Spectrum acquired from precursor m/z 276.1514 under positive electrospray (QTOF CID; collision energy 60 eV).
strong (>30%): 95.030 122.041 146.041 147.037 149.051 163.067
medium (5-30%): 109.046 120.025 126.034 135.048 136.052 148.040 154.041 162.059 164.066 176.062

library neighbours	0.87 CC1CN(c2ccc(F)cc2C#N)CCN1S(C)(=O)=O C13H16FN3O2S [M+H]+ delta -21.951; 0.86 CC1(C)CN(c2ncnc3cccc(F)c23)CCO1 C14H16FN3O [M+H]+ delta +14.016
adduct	[M+H]+
candidate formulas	C7H20ClF2N7 (+1.6 ppm), C15H18FN3O (+2.7 ppm), C13H23FNO2P (-3.3 ppm), C10H18F5N3 (+7.4 ppm), C8H15F2N9 (+8.3 ppm); 13 CHNOPSFCl formulas within 10 ppm
formula	C15H18FN3O
fragments	176.062 C9H7FN3+, 149.051 C8H6FN2+, 147.037 C8H4FN2+, 109.046 C7H6F+
rdbe	8
smiles	CCC1(C)CN(c2ncnc3ccc(F)cc23)CCO1
